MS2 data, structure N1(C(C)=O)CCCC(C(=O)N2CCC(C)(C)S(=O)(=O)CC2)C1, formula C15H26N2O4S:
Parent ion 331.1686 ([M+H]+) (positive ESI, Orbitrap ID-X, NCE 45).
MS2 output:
Peak: 84.0805 / 0.29 (C5H10N+)
Peak: 112.0755 / 1.00 (C6H10NO+)
Peak: 126.0911 / 0.34 (C7H12NO+)
Peak: 154.0862 / 0.23 (C8H12NO2+)
Peak: 178.0897 / 0.02 (C7H16NO2S+)
